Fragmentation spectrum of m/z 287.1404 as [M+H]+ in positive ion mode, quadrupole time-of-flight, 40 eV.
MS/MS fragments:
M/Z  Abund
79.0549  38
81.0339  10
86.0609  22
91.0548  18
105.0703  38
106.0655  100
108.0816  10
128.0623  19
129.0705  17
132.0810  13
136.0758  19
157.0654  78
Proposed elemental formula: C16H18N2O3
Name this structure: 2-amino-1-[2-(furan-2-yl)morpholin-4-yl]-2-phenylethan-1-one
Proposed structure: NC(C(=O)N1CCOC(c2ccco2)C1)c1ccccc1
